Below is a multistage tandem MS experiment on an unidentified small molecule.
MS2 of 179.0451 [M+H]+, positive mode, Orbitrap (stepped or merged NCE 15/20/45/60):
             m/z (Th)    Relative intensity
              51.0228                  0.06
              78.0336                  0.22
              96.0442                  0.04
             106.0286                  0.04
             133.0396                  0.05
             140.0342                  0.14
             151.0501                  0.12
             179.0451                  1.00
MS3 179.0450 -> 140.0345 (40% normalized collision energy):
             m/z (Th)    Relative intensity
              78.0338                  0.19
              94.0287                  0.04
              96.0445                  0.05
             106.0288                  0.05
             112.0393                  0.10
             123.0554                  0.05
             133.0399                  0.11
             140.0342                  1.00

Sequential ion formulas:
C8H7N2O3+ -(C2HN)-> C6H6NO3+
FORMULA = C8H6N2O3
SMILES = O=C(O)c1ccc2nc(O)cn2c1
